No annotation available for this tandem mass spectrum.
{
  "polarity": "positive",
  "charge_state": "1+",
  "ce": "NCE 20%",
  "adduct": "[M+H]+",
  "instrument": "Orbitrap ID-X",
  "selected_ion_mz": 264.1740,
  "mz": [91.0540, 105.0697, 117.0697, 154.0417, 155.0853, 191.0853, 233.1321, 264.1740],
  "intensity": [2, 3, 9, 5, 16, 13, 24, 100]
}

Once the [M+H]+ adduct is accounted for, M = 264.1740 - 1.0073 = 263.1667 Da.
My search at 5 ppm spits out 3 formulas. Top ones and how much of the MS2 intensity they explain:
C11H25N3O2S -0.1 ppm, 0%
C9H19F2N7 -1.1 ppm, 55%
C19H21N -2.6 ppm, 93%
C19H21N explains the most fragment signal, so it is taken as the formula (-2.6 ppm, 10 rings plus double bonds).
Peak-by-peak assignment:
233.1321 C18H17+, loss of methylamine (CH5N)
191.0853 C15H11+, loss of C4H11N
155.0853 C12H11+, loss of C7H11N
117.0697 C9H9+, loss of C10H13N
105.0697 C8H9+, loss of C11H13N
Cleaved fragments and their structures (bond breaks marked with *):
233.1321 *CCCC1c2ccccc2C=Cc2ccccc21
191.0853 *C1c2ccccc2C=Cc2ccccc21
Identity: protriptyline, C19H21N, structure CNCCCC1c2ccccc2C=Cc2ccccc21.
Identify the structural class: Benzenoids / Dibenzocycloheptenes
